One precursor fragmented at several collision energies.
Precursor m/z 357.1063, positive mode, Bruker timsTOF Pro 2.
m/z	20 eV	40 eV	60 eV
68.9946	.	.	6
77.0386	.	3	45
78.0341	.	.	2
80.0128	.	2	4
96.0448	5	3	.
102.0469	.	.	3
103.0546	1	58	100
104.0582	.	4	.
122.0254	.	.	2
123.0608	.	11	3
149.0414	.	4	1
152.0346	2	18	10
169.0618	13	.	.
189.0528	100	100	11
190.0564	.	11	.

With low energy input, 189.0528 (C9H8F3O+) is the prominent product ion; with high energy input, 103.0546 (C8H7+) is.
State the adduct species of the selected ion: [M+H]+. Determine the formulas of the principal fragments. 189.0528 C9H8F3O+; 152.0346 C7H6NO3+; 103.0546 C8H7+; 77.0386 C6H5+. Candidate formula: C16H15F3N2O4. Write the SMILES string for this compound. CC(NC(=O)c1noc2c1COCC2)c1ccc(OC(F)(F)F)cc1.
